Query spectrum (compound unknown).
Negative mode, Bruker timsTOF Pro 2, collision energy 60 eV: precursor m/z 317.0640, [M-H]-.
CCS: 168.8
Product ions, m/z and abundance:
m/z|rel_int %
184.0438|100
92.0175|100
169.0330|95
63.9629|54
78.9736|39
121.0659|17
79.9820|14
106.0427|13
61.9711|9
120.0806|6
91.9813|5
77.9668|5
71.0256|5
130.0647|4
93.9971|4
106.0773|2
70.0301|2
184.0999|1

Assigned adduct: [M-H]-. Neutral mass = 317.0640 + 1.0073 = 318.0713 Da.
Mass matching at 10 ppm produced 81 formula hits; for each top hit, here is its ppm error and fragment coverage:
C10H12F2N6O2S +0.7 ppm, 100%
C11H16FN4O2PS -0.9 ppm, 100%
C12H18N2O4S2 +1.5 ppm, 100%
C7H19ClN6O2S2 +4.2 ppm, 97%
C8H17F2N4O3PS -4.5 ppm, 100%
Rather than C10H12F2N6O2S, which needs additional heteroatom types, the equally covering C12H18N2O4S2 is selected (+1.5 ppm, RDBE 5).
Observed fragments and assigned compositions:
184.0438 C8H10NO2S-, loss of C4H7NO2S
169.0330 C8H9O2S-, loss of C4H8N2O2S
92.0175 C2H6NOS-, loss of C10H11NO3S
78.9736 HNO2S-, loss of C12H16NO2S
63.9629 O2S-, loss of C12H17N2O2S
Final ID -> C(C)c1ccccc1S(=O)(=O)NCC(=O)N=S(C)(C)=O | C12H18N2O4S2
